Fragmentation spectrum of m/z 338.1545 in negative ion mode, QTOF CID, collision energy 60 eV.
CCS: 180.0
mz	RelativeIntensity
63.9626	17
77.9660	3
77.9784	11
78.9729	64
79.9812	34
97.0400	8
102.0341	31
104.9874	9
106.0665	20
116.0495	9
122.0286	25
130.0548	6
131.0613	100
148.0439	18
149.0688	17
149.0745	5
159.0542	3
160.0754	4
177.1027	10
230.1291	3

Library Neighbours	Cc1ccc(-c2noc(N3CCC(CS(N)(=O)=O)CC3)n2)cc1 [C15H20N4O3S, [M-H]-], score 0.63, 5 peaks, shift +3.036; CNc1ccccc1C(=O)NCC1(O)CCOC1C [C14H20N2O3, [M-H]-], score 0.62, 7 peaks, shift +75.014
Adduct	[M-H]-
Neutral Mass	339.1617
Candidate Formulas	C16H25N3O3S (+0.3 ppm), C11H26ClN7OS (+2.9 ppm), C13H23F2N3O5 (+3.5 ppm), C15H28Cl2FN3 (-7.8 ppm); 41 CHNOPSFCl formulas within 10 ppm
Formula	C16H25N3O3S
Fragments	131.0613 C8H7N2-, 122.0286 C3H8NO2S-, 102.0341 C7H4N-, 79.9812 H2NO2S-, 78.9729 HNO2S-
Smiles	CCCS(=O)(=O)NC1CCN(C(=O)c2ccccc2NC)CC1
